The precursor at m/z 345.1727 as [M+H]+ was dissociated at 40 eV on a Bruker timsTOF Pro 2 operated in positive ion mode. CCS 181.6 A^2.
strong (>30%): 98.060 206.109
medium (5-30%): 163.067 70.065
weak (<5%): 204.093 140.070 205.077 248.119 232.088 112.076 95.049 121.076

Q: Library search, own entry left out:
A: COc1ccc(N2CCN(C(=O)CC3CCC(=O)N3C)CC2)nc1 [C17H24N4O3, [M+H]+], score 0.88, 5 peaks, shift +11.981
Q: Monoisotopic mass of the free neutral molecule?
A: 344.1649
Q: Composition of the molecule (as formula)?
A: C18H21FN4O2
Q: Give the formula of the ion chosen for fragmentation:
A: C18H22FN4O2+
Q: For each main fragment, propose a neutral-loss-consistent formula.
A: 206.109 C11H13FN3+, 163.067 C9H8FN2+, 98.060 C5H8NO+, 70.065 C4H8N+
Q: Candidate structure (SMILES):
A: N#Cc1ccc(N2CCN(C(=O)CC3CCCC(=O)N3)CC2)c(F)c1
